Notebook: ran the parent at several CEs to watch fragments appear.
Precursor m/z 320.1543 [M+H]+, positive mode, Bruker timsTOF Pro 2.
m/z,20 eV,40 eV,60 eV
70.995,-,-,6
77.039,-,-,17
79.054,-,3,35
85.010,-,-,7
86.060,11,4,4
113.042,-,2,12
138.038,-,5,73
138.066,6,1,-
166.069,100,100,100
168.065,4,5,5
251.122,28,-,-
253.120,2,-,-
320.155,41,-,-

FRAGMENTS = 251.122 C13H19N2OS+; 166.069 C9H12NS+; 138.038 C7H8NS+; 86.060 C4H8NO+
FORMULA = C15H21N5OS
SMILES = CC(NC(=O)CCCn1cncn1)c1nc2c(s1)CCCC2
